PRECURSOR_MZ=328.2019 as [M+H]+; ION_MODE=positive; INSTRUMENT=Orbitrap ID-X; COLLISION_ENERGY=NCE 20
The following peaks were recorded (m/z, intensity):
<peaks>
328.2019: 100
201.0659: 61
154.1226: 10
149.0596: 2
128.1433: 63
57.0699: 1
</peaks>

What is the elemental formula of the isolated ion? C19H26N3O2+. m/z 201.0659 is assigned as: C11H9N2O2+. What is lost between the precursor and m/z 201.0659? C8H17N. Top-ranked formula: C19H25N3O2. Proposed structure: Cn1ccc2ccc(NC(=O)N3CCC(C(C)(C)C)C3)cc2c1=O.
